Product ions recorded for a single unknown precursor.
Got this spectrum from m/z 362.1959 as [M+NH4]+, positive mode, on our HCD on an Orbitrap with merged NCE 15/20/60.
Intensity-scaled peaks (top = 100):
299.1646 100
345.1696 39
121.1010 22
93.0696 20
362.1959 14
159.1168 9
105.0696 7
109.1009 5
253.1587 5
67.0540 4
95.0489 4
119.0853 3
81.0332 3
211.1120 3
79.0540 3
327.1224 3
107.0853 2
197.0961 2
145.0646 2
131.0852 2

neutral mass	344.1624
precursor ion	C20H28NO5+
fragments	345.1696 C20H25O5+, 299.1646 C19H23O3+, 159.1168 C12H15+, 121.1010 C9H13+, 93.0696 C7H9+
neutral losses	H3N (ammonia from the adduct) to 345.1696
formula	C20H24O5
rdbe	9
class	Delta valerolactones
np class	Terpenoids / Diterpenoids / Halimane diterpenoids
groups	lactone, furan
smiles	CC1CCC2(C)C3(C)CCC2(OC3=O)C12CC(c1ccoc1)OC2=O
name	Isochiliolide lactone
